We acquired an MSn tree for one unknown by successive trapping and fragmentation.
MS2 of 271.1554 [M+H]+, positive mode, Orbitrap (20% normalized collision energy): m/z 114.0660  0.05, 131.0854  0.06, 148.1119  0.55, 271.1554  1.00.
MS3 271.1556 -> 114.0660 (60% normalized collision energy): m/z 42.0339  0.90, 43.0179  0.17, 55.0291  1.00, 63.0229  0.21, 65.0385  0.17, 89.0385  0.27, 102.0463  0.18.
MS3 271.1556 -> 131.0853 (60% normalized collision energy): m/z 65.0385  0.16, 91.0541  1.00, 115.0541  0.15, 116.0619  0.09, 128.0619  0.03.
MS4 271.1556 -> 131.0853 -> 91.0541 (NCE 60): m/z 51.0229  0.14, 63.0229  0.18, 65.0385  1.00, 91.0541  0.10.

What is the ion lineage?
C15H19N4O+ -(C5H8N4O)-> C10H11+ -(C3H4)-> C7H7+
Neutral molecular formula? C15H18N4O
Tentative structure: Cc1nc(CC(=O)N2Cc3ccccc3CC2C)n[nH]1
